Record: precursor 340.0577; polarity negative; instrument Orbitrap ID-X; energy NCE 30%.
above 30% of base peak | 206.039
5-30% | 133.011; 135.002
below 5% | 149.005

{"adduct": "[M-H]-", "formula": "C17H15N3OS2", "smiles": "CC(O)(CNc1nc2cnccc2s1)c1cc2ccccc2s1"}
